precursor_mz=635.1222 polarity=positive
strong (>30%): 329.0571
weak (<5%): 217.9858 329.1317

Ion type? [2M+Na]+. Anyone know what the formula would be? C14H14N2O4S. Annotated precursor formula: C28H28N4NaO8S2+. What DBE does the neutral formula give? 9. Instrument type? Bruker timsTOF Pro 2. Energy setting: 40 eV. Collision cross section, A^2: 230.1.
